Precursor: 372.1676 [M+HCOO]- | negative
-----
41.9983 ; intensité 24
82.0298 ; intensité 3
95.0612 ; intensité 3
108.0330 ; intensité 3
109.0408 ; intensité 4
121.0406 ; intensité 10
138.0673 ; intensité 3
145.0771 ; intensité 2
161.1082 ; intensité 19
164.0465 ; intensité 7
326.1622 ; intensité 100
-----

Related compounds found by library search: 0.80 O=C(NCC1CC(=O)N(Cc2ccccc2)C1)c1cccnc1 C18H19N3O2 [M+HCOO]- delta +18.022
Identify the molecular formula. C17H21N5O2
Interpreted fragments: 326.1622 C17H20N5O2-; 164.0465 C7H6N3O2-; 161.1082 C10H13N2-; 138.0673 C6H8N3O-; 121.0406 C6H5N2O-; 109.0408 C5H5N2O-; 95.0612 C5H7N2-; 41.9983 CNO-
Structure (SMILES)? O=C(NCCc1cnc(=O)[nH]c1)C1C2CCC1(c1ccnn1C)C2
MS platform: Orbitrap ID-X, MSn scans merged into one pseudo-MS2
Collision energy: merged NCE 15/20/40/60
